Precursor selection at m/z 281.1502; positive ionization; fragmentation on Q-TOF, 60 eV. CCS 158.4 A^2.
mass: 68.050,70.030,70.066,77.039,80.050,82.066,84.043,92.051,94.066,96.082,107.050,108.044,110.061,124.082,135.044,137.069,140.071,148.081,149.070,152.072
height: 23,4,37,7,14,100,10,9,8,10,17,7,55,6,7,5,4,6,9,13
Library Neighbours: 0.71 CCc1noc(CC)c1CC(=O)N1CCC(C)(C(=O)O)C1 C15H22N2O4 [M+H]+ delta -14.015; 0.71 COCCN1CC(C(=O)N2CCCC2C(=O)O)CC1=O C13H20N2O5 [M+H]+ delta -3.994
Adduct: [M+H]+
Neutral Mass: 280.1423
Candidate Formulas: C14H26ClFS (+0.5 ppm), C14H20N2O4 (+2.2 ppm), C13H23F2O2P (+9.1 ppm); 19 CHNOPSFCl formulas within 10 ppm
Formula: C14H20N2O4
Smiles: Cc1noc(C)c1CCC(=O)N(CCC(=O)O)C1CC1
